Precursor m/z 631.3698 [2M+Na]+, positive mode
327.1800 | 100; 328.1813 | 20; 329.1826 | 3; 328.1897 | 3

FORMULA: C16H24N4O2
FRAGMENTS: 327.1800 C16H24N4NaO2+
INSTRUMENT: Bruker timsTOF Pro 2
COLLISION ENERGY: 60 eV
CCS: 257.9
